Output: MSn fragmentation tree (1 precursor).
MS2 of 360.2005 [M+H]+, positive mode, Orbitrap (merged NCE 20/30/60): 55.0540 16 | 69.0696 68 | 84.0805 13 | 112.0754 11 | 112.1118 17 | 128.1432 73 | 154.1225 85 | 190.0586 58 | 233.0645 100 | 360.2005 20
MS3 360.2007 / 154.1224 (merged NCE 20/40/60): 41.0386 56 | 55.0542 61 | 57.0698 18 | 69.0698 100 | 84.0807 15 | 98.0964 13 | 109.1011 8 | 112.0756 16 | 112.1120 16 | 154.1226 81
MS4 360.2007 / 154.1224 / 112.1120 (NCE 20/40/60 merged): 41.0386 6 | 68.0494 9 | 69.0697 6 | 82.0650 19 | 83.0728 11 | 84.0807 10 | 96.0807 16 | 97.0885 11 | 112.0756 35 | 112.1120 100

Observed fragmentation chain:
C16H25F3N5O+, minus C7H9F3N4 gives C9H16NO+, minus C2H2O gives C7H14N+
FORMULA: C16H24F3N5O
NAME: 4,4-dimethyl-N-(2-{[4-(trifluoromethyl)pyrimidin-2-yl]amino}ethyl)azepane-1-carboxamide
SMILES: CC1(C)CCCN(C(=O)NCCNc2nccc(C(F)(F)F)n2)CC1
